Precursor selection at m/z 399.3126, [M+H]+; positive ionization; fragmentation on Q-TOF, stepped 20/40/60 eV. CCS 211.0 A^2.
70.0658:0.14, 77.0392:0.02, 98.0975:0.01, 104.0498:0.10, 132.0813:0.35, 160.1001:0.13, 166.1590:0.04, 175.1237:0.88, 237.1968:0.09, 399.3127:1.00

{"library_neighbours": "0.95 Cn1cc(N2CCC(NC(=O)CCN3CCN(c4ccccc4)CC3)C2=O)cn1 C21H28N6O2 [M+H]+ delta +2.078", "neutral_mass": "398.3046", "formula": "C24H38N4O", "fragments": "237.1968 C14H25N2O+, 175.1237 C11H15N2+, 166.1590 C11H20N+, 160.1001 C10H12N2+, 132.0813 C9H10N+, 104.0498 C7H6N+, 70.0658 C4H8N+", "smiles": "C(=O)(CCN1CCN(c2ccccc2)CC1)NC1CCN(CC2CCCC2)CC1", "name": "N-[1-(cyclopentylmethyl)piperidin-4-yl]-3-(4-phenylpiperazin-1-yl)propanamide"}
